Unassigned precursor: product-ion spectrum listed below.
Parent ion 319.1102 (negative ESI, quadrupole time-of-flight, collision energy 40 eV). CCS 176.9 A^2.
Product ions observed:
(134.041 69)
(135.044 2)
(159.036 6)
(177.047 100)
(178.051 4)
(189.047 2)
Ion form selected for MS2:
[M-H]-
Identify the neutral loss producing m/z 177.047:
C7H10O3
Formula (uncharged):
C16H17FN2O4
Calc. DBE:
9
Identify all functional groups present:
ester, amide, alcohol, methoxy, benzene ring, indole, piperidine
SMILES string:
COC(=O)C1(O)CCN(C(=O)c2cc3cc(F)ccc3[nH]2)CC1
